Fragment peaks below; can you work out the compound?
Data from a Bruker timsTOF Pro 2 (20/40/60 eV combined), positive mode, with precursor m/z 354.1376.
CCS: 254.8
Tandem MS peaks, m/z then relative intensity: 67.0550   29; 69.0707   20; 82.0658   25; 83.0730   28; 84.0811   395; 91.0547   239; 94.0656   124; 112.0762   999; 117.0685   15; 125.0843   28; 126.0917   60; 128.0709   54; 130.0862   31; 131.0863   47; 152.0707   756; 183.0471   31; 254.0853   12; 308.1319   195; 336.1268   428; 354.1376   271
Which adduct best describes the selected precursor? [M+H]+
Losses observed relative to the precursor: H2O (water) to 336.1268; CH2O2 (formic acid (or H2O + CO)) to 308.1319
Top-ranked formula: C17H23NO5S
Report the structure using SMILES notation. O=C(O)C1CCCN(C(=O)CS(=O)(=O)CCCc2ccccc2)C1
Which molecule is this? 1-[2-(3-phenylpropanesulfonyl)acetyl]piperidine-3-carboxylic acid
